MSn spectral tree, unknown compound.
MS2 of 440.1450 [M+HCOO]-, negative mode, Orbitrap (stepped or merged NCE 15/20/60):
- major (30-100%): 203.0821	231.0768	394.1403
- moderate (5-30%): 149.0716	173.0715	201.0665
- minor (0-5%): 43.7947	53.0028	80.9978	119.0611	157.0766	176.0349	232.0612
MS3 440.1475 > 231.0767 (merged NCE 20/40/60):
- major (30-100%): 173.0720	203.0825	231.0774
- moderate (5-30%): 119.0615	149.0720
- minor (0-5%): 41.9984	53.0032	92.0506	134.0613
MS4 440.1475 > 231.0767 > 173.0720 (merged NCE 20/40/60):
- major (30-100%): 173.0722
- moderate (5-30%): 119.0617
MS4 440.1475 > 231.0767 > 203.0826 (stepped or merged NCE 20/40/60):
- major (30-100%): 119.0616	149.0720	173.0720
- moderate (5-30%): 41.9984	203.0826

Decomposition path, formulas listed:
C22H22N3O7- -(C10H11NO4)-> C12H11N2O3- -(C2H2O2)-> C10H9N2O-
C22H22N3O7- -(C10H11NO4)-> C12H11N2O3- -(CO)-> C11H11N2O2-
{"formula": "C21H21N3O5", "smiles": "c1c(NC(=O)C2CC(=O)N(c3ccc4c(c3)OCCO4)C2)cnc2c1COCC2"}
